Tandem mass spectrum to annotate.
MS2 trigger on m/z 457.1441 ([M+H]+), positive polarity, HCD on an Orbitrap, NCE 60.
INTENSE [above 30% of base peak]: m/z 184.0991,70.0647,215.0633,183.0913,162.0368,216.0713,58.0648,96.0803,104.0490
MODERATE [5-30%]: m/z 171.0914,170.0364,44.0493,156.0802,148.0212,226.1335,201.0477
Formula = C23H25ClN4O2S
Groups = amide, methoxy, tertiary amine, thioether, benzene ring, piperidine, aryl chloride
Smiles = C1(c2ccccc2)=NC2(CCN(C)CC2)N=C1SCC(=O)Nc1ccc(OC)c(Cl)c1
